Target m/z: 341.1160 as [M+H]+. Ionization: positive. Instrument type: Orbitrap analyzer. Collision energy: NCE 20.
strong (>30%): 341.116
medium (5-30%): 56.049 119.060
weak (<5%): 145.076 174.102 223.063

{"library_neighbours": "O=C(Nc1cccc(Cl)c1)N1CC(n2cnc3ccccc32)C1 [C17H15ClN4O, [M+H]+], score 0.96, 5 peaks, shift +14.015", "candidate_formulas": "C18H17ClN4O (-1.1 ppm), C10H19Cl2FN8 (-1.9 ppm), C21H18F2S (-3.0 ppm), C14H18FN4O3P (-3.9 ppm), C15H18ClFN4O2 (-4.4 ppm); 39 CHNOPSFCl formulas within 5 ppm", "formula": "C18H17ClN4O", "smiles": "O=C(NCc1ccc(Cl)cc1)N1CC(n2cnc3ccccc32)C1"}
